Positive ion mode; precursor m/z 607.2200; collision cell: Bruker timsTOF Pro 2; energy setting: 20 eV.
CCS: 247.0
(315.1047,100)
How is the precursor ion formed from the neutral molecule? [2M+Na]+. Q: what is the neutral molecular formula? C11H15F3N4O2.
